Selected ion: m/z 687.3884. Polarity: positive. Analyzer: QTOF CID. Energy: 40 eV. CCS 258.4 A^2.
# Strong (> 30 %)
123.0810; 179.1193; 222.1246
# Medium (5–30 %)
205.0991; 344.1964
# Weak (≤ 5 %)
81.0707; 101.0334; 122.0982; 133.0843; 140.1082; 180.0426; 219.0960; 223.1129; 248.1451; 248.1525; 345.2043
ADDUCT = [2M+H]+
NEUTRAL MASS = 343.1896
FORMULA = C19H25N3O3
FRAGMENTS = 344.1964 C19H26N3O3+; 222.1246 C11H16N3O2+; 205.0991 C11H13N2O2+; 179.1193 C10H15N2O+; 123.0810 C8H11O+
SMILES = Cc1cc(C(C)NC(=O)NCC(=O)NCCc2ccccc2)c(C)o1
NAME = 2-({[1-(2,5-dimethylfuran-3-yl)ethyl]carbamoyl}amino)-N-(2-phenylethyl)acetamide
